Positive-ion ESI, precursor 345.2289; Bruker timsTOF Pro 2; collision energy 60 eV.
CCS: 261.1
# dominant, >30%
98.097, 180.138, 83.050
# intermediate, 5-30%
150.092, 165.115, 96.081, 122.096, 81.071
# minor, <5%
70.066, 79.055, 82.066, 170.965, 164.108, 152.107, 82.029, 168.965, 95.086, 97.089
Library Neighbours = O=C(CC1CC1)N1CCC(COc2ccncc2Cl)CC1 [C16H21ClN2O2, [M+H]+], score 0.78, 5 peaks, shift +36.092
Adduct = [M+H]+
Formula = C19H28N4O2
Fragments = 180.138 C11H18NO+; 150.092 C9H12NO+; 122.096 C8H12N+; 98.097 C6H12N+; 96.081 C6H10N+; 83.050 C5H7O+; 81.071 C6H9+; 70.066 C4H8N+
Smiles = CC1CC1C(=O)Nc1cnn(CC2CCCCN2C(=O)C2CC2C)c1
